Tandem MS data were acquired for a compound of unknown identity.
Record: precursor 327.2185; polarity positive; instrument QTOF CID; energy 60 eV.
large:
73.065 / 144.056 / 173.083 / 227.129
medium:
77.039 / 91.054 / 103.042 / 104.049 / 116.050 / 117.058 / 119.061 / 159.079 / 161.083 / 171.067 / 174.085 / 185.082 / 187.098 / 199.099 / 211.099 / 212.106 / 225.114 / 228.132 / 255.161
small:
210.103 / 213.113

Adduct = [M+H]+
Fragments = 227.129 C13H15N4+; 173.083 C9H9N4+; 144.056 C8H6N3+
Formula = C19H26N4O
Groups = methoxy, aniline nitrogen, benzene ring, pyrrolidine
Smiles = COC(C)Cn1c(-c2ccccc2)nnc1N1CCC2(CCC2)C1
Name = 6-[4-(2-methoxypropyl)-5-phenyl-4H-1,2,4-triazol-3-yl]-6-azaspiro[3.4]octane
